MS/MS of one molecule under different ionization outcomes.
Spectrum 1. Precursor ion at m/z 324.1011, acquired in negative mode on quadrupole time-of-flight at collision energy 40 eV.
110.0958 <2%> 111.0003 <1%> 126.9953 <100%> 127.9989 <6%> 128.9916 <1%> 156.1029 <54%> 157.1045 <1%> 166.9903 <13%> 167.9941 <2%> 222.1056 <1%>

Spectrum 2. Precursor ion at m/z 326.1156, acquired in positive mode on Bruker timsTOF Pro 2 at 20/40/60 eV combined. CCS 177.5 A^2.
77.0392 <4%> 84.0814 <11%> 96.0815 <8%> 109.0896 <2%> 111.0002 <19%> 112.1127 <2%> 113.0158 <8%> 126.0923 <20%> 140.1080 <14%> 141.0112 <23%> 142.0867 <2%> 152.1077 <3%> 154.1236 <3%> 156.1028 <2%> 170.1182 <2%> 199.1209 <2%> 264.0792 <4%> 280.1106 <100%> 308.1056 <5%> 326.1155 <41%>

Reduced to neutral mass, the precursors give 325.1084 from 324.1011 as [M-H]-; 325.1083 from 326.1156 as [M+H]+.
FORMULA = C16H20ClNO4
FRAGMENTS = from the [M+H]+ precursor, 280.1106 C15H19ClNO2+; 141.0112 C7H6ClO+; 140.1080 C8H14NO+; 126.0923 C7H12NO+; 111.0002 C6H4Cl+
SMILES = O=C(O)CCC1CCCN(C(=O)COc2ccc(Cl)cc2)C1
